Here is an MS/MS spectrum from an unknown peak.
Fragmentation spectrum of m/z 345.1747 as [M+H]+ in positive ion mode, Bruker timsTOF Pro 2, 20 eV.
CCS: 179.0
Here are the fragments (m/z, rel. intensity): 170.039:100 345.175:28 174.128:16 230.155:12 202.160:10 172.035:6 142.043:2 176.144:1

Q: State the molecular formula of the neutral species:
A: C18H24N4OS
Q: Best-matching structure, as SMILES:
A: CC(Sc1nncn1C)C(=O)N1CCCCC1Cc1ccccc1
